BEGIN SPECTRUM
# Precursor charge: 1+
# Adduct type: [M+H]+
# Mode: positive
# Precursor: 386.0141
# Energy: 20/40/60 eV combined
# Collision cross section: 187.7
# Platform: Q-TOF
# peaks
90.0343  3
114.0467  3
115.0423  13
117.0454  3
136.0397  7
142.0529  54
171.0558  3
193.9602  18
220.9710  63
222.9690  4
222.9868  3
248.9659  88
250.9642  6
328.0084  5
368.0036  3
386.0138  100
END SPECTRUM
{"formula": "C17H12BrN3O3", "smiles": "O=C(Nc1ccc2c(c1)OCO2)c1cccc(-n2cc(Br)cn2)c1", "name": "N-(1,3-dioxaindan-5-yl)-3-(4-bromo-1H-pyrazol-1-yl)benzamide"}
